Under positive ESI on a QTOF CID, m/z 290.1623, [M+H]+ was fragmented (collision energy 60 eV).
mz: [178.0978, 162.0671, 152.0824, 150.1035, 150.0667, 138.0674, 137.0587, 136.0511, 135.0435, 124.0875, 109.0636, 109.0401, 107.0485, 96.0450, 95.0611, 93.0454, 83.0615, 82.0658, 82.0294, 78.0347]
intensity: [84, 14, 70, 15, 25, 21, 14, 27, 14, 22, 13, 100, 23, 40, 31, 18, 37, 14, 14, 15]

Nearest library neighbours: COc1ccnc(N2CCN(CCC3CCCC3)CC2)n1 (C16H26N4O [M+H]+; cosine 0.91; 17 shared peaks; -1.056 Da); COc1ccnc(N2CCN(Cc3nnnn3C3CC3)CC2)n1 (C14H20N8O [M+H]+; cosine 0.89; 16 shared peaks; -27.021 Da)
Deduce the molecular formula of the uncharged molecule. C14H19N5O2
Best-matching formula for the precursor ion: C14H20N5O2+
Can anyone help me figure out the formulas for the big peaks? 178.0978 C9H12N3O+; 152.0824 C7H10N3O+; 109.0401 C5H5N2O+; 96.0450 C5H6NO+; 83.0615 C4H7N2+
Determine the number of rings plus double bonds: 8
Moieties: methoxy; tertiary amine; piperazine; pyrimidine
Give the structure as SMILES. COc1ccnc(N2CCN(Cc3cc(C)on3)CC2)n1
